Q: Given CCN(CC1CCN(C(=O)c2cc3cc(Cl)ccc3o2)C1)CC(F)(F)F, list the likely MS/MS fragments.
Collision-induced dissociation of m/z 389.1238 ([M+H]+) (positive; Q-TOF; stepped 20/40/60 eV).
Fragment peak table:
ABUNDANT (30-100%) at m/z 140.0688 [C5H9F3N+], 178.9903 [C9H4ClO2+], 389.1255 [C18H21ClF3N2O2+].
LESS ABUNDANT (5-30%) at m/z 112.0373 [C3H5F3N+], 123.0002, 262.0639 [C14H13ClNO2+].
LOW ABUNDANCE (0-5%) at m/z 92.0309 [C3H4F2N+].
CCS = 185.9
